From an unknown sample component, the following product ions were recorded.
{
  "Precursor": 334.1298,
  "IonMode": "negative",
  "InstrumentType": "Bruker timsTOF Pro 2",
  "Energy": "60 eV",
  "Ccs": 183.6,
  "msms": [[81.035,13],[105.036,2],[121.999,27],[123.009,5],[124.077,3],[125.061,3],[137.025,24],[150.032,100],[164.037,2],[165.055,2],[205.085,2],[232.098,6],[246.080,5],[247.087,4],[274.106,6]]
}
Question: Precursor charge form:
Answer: [M-H]-
Question: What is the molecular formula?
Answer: C17H21NO6
Question: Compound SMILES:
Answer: COc1cc(C(=O)NC2CCC(C(=O)O)CC2)cc2c1OCCO2
